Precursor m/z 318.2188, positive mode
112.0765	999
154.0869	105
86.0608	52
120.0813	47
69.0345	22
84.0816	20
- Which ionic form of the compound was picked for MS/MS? [M+H]+
- what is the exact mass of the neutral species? 317.2103
- Suggest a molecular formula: C18H27N3O2
- Peak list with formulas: 154.0869 C8H12NO2+; 120.0813 C8H10N+; 112.0765 C6H10NO+; 86.0608 C4H8NO+
- SMILES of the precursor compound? CC(CC(=O)Nc1ccc(CCN(C)C)cc1)N1CCCC1=O
- Any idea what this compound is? N-{4-[2-(dimethylamino)ethyl]phenyl}-3-(2-oxopyrrolidin-1-yl)butanamide
- Instrument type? Bruker timsTOF Pro 2
- Energy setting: 40 eV
- Collision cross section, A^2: 171.8
